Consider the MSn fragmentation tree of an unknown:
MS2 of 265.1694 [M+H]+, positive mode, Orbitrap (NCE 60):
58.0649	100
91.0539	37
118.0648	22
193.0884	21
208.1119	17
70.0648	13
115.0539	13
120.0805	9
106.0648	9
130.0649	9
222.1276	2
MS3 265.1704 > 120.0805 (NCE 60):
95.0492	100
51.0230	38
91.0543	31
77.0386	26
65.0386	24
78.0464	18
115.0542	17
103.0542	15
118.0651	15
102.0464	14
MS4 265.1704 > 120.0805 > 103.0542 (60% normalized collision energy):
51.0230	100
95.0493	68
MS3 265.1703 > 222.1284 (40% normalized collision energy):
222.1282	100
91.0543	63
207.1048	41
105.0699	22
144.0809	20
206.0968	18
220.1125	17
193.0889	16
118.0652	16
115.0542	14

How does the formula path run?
C18H21N2+ -(C10H11N)-> C8H10N+ -(H3N)-> C8H7+
C18H21N2+ -(C2H5N)-> C16H16N+
Identify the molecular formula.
C18H20N2
Best-matching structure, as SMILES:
CN1CCN2c3ccccc3Cc3ccccc3C2C1
Name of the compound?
mianserin
